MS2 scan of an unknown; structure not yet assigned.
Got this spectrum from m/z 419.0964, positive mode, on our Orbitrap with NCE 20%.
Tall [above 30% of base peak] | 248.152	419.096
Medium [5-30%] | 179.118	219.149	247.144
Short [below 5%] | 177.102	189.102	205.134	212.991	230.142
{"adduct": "[M+H]+", "fragments": "248.152 C14H20N2O2+, 247.144 C14H19N2O2+, 230.142 C14H18N2O+, 219.149 C13H19N2O+, 205.134 C12H17N2O+, 179.118 C10H15N2O+", "formula": "C20H23BrN2O3", "rdbe": "10", "smiles": "CC(C)(Oc1ccc(Br)cc1)C(=O)Nc1ccccc1N1CCOCC1"}
